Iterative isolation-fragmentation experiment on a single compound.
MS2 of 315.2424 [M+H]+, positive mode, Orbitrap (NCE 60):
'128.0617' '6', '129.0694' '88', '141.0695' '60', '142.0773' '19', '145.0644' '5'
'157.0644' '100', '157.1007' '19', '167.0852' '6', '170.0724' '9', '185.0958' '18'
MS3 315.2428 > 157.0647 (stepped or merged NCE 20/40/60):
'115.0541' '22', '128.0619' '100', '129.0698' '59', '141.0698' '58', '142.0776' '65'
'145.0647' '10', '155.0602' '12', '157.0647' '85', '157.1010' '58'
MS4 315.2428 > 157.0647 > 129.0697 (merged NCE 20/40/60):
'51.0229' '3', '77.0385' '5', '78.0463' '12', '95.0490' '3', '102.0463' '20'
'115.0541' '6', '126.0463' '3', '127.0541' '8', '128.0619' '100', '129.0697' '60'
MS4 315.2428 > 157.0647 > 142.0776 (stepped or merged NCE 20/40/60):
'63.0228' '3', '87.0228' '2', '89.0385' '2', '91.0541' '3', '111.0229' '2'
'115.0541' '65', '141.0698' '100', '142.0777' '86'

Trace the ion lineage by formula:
C20H31N2O+ -(C9H22N2)-> C11H9O+ -(CO)-> C10H9+
formula: C20H30N2O
smiles: CCOc1ccc2ccccc2c1CNCCCN(CC)CC
name: N-[3-(diethylamino)propyl]-N-[(2-ethoxy-1-naphthyl)methyl]amine
